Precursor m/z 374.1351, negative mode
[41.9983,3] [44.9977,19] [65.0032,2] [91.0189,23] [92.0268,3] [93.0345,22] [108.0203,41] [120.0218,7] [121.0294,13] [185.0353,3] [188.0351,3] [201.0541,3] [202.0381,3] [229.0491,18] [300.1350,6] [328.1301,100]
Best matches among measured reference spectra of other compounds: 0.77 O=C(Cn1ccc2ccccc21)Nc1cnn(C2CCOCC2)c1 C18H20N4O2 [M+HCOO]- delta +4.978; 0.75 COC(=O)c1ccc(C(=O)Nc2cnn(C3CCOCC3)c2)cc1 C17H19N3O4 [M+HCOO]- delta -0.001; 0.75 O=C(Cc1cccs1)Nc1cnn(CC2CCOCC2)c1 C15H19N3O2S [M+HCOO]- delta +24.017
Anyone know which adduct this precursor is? [M+HCOO]-
Neutral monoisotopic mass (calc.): 329.1376
Formulas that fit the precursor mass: C11H20N7O3P (+1.1 ppm), C17H19N3O4 (-2.0 ppm), C12H28ClN3OS2 (+2.0 ppm), C11H28N3O2PS2 (+2.6 ppm), C10H16FN9O3 (+2.7 ppm); 23 CHNOPSFCl formulas within 5 ppm
Identify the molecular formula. C17H19N3O4
What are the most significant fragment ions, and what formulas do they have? 328.1301 C17H18N3O4-; 300.1350 C16H18N3O3-; 121.0294 C7H5O2-; 120.0218 C7H4O2-; 108.0203 C4H2N3O-; 93.0345 C6H5O-; 91.0189 C6H3O-; 44.9977 CHO2-
Please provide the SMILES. O=C(Nc1cnn(CC2CCOCC2)c1)c1ccc2c(c1)OCO2
MS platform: Orbitrap ID-X, MSn scans merged into one pseudo-MS2
Energy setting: stepped or merged NCE 15/20/40/60
